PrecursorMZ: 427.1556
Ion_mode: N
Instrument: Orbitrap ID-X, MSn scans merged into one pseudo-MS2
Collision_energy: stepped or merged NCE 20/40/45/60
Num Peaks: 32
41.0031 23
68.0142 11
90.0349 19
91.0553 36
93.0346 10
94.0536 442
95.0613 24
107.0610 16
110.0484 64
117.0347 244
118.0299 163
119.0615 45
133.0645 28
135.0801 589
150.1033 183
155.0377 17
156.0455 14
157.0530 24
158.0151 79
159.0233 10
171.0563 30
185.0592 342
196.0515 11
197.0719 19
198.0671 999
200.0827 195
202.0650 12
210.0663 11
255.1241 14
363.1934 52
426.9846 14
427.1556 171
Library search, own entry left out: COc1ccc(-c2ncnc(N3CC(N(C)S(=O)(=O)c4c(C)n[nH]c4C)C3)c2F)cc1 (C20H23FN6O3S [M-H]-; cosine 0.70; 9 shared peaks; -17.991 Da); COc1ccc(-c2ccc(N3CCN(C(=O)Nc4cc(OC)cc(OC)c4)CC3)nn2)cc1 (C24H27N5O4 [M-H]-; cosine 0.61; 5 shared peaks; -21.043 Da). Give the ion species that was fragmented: [M-H]-. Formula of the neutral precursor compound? C20H24N6O3S. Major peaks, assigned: 198.0671 C11H8N3O-; 135.0801 C7H9N3-; 94.0536 C5H6N2-. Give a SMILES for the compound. COc1ccccc1-c1ccc(N2CC(N(C)S(=O)(=O)c3c(C)n[nH]c3C)C2)nn1.
